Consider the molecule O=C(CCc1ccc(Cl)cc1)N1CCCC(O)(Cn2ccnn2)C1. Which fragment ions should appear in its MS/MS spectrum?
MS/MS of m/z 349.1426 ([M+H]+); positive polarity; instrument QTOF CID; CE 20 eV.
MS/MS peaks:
- LARGE: 96.081,183.124,349.144
- MEDIUM: 114.091,165.114,250.100,280.110,321.137
